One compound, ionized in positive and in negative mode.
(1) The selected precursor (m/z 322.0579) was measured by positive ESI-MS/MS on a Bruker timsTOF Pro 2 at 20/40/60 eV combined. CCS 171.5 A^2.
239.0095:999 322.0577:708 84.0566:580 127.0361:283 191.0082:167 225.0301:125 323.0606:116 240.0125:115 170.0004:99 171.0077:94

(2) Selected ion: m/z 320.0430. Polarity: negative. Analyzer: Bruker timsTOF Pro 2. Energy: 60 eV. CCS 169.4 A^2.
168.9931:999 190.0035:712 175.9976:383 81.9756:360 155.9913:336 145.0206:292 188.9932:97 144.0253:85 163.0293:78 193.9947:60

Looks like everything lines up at 321.0506 from 322.0579 as [M+H]+; 321.0503 from 320.0430 as [M-H]- neutral.
Q: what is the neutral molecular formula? C13H9F2N5OS. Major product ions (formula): from the [M-H]- precursor, 188.9932 C9H2FN2S-; 175.9976 C9H3FNS-; 155.9913 C9H2NS-; 81.9756 C3NS-. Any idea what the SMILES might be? Cn1nncc1C(=O)Nc1nc(-c2cc(F)ccc2F)cs1.
